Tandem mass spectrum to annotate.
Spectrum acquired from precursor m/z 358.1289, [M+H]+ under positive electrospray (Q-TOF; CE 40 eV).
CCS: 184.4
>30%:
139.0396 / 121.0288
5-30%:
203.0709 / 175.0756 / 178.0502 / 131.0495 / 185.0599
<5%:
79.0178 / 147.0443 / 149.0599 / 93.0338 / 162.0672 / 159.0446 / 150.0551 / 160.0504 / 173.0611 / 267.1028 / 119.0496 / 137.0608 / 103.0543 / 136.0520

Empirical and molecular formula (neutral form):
C19H19NO6
Identify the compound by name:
5-({[2-(2,3-dihydro-1,4-benzodioxin-6-yl)cyclopropyl]formamido}methyl)-2-methylfuran-3-carboxylic acid
Structure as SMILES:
Cc1oc(CNC(=O)C2CC2c2ccc3c(c2)OCCO3)cc1C(=O)O
